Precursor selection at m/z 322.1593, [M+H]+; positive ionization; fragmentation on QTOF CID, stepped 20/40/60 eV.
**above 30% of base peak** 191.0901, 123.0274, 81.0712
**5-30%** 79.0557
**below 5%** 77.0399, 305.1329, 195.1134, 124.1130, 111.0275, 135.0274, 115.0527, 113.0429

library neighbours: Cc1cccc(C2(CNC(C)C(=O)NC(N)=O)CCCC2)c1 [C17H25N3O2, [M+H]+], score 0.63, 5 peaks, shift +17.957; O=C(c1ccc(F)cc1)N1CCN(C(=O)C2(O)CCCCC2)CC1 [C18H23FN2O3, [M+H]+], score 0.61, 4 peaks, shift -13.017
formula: C16H23N3O2S
fragments: 305.1329 C16H21N2O2S+, 191.0901 C12H15S+, 123.0274 C7H7S+, 81.0712 C6H9+, 79.0557 C6H7+, 77.0399 C6H5+
smiles: CC(NCC1(Sc2ccccc2)CCCC1)C(=O)NC(N)=O
name: [2-({[1-(phenylsulfanyl)cyclopentyl]methyl}amino)propanoyl]urea
